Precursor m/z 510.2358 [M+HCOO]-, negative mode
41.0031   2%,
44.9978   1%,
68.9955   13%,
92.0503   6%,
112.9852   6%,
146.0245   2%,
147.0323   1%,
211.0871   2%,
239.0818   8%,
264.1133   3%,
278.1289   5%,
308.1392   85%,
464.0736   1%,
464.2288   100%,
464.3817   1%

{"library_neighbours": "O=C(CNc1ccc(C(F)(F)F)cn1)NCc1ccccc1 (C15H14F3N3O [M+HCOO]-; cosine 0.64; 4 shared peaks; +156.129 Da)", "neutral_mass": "465.2376", "candidate_formulas": "C25H31N5O4 (0.0 ppm), C24H39Cl2F2NO (-0.2 ppm), C25H37ClFN3S (-1.0 ppm), C20H40ClF3NO3P (-2.2 ppm), C14H34ClF2N9O4 (-3.1 ppm); 63 CHNOPSFCl formulas within 5 ppm", "formula": "C25H31N5O4", "fragments": "464.2288 C25H30N5O4-; 308.1392 C18H18N3O2-; 239.0818 C14H11N2O2-", "neutral_losses": "CH2O2 (formic acid from the adduct) to 464.2288", "smiles": "O=C(NCCN1CCOCC1)Nc1ccc(C(=O)C=Cc2cccc(N3CCOCC3)n2)cc1", "instrument": "Orbitrap ID-X, MSn scans merged into one pseudo-MS2", "collision_energy": "stepped or merged NCE 15/20/40/60"}
